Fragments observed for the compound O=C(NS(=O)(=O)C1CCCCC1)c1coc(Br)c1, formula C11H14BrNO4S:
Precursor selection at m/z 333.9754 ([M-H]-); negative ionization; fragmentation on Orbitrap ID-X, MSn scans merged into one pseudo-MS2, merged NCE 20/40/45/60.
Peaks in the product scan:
333.9756[100] | 187.9348[4] | 186.9268[3] | 171.9708[26] | 162.0595[11]
124.0040[2] | 96.0091[3] | 80.0141[7] | 79.9811[4] | 78.9733[7]
78.9184[75] | 63.9623[2] | 61.9705[2] | 41.9983[15]
